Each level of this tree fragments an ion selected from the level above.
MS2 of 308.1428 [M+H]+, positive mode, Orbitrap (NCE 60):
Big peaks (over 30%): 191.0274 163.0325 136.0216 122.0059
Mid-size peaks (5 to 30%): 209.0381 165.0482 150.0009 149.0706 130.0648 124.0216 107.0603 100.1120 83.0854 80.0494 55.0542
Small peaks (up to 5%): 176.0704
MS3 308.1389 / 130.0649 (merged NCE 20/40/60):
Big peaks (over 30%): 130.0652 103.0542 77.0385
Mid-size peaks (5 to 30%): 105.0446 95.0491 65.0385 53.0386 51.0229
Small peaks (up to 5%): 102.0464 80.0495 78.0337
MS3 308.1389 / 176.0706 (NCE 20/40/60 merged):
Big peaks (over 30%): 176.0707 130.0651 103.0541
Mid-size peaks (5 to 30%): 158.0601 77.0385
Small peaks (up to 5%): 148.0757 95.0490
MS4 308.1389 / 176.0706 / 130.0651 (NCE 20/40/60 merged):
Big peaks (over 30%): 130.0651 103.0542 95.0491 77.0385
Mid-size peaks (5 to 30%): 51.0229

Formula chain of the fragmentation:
C15H22N3O2S+, minus C5H12N2S gives C10H10NO2+, minus CH2O2 gives C9H8N+
Anyone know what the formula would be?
C15H21N3O2S
Output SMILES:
Cc1nc(-c2c[nH]c(C(=O)NC(C)(C)C(C)(C)O)c2)cs1
